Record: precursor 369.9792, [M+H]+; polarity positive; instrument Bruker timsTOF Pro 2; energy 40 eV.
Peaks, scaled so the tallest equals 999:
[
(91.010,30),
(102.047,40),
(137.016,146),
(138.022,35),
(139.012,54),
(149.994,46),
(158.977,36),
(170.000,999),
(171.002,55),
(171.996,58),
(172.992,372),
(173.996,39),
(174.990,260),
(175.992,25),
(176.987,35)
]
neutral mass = 368.9717
precursor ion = C12H9Cl2F3N3OS+
fragments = 172.992 C8H7Cl2+; 170.000 C3H3F3N3S+; 137.016 C8H6Cl+
formula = C12H8Cl2F3N3OS
rdbe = 8
groups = amide, benzene ring, trifluoromethyl, aryl chloride
smiles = O=C(CCc1cccc(Cl)c1Cl)Nc1nnc(C(F)(F)F)s1
